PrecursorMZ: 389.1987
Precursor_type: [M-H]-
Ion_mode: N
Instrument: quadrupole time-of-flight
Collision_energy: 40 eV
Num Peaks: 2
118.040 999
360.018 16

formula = C23H26N4O2
groups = amide, nitrile, benzene ring, pyridine, piperidine
smiles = Cc1cccc(C(=O)N2CCC(C3OCCC3Nc3ccc(C#N)cn3)CC2)c1
